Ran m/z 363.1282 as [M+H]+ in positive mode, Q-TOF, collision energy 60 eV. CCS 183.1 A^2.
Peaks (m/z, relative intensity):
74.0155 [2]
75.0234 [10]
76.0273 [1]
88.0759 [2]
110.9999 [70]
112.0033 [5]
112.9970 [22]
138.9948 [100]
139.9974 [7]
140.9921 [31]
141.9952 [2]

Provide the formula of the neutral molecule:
C19H20ClFN2O2
What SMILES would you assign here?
O=C(NCC(c1ccc(F)cc1)N1CCOCC1)c1ccccc1Cl
